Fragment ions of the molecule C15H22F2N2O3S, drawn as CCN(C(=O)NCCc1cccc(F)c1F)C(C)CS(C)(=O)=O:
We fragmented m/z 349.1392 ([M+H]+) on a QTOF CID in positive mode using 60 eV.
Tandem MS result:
dominant, over 30% | 72.0823 [C4H10N+] 86.0977 [C5H12N+] 95.0173 [C2H7O2S+]
intermediate, 5 to 30% | 101.0392 121.0451 [C8H6F+] 141.0518 [C8H7F2+] 166.0903 [C6H16NO2S+]
minor, up to 5% | 75.0241 91.0553 121.0322 [C4H9O2S+] 139.0358 [C8H5F2+]
